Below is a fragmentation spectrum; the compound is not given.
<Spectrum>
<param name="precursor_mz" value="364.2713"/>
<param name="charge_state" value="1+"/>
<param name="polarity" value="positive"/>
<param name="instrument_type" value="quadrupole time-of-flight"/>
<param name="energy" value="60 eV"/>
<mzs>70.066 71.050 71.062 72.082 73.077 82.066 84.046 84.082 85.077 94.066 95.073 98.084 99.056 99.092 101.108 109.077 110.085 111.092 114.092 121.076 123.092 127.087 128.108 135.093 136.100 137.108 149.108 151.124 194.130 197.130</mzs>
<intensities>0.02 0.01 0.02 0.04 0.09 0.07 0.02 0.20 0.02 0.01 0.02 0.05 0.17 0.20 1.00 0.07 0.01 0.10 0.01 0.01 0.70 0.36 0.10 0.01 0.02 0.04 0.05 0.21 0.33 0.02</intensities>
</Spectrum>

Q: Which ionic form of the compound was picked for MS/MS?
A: [M+H]+
Q: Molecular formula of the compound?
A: C19H33N5O2
Q: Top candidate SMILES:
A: Cc1nn(C)c(C)c1CCCNC(=O)N1CCCN(C(=O)C(C)C)CC1
